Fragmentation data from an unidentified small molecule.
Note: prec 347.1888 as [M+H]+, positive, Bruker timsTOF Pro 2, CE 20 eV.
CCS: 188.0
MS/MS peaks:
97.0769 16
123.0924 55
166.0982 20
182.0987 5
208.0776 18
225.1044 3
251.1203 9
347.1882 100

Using [M+H]+, the arithmetic 347.1888 - 1.0073 gives 346.1815 Da for M.
Formula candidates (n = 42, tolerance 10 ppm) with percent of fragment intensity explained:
C15H24F2N4O3 -0.4 ppm, 100%
C18H23FN4O2 +2.9 ppm, 100%
C10H22N10O4 -3.0 ppm, 100%
Tie-break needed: C18H23FN4O2 = C10H22N10O4 on fragment coverage. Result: C18H23FN4O2 (+2.9 ppm, RDBE 9).
Interpretation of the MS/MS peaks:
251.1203 C13H16FN2O2+, loss of C5H8N2
208.0776 C11H11FNO2+, loss of C7H13N3
182.0987 C10H13FNO+, loss of C8H11N3O
97.0769 C5H9N2+, loss of C13H15FN2O2
Bond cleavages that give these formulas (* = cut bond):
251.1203 *C(C)NC(=O)N1CCOC(c2ccccc2F)C1
208.0776 *C(=O)N1CCOC(c2ccccc2F)C1
182.0987 *N1CCOC(c2ccccc2F)C1
97.0769 *c1cn(C)nc1C
The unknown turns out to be N-[1-(1,3-dimethyl-1H-pyrazol-4-yl)ethyl]-2-(2-fluorophenyl)morpholine-4-carboxamide; its formula is C18H23FN4O2 and its SMILES is Cc1nn(C)cc1C(C)NC(=O)N1CCOC(c2ccccc2F)C1.
